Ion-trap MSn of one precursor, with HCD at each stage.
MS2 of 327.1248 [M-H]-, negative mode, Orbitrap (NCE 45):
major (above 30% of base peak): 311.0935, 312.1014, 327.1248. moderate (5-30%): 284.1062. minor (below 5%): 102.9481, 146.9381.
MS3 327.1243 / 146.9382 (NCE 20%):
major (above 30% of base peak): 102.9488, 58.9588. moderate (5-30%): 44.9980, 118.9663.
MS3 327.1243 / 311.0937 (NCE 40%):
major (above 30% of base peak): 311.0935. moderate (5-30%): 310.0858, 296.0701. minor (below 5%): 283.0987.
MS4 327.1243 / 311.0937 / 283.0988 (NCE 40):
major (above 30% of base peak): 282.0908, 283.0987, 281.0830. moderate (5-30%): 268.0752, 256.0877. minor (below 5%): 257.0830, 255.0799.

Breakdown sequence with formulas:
C20H15N4O-, minus CH4 gives C19H11N4O-, minus CO gives C18H11N4-
Formula: C20H16N4O
Smiles: COc1cccc(Nc2cc(C)c(C#N)c3nc4ccccc4n23)c1
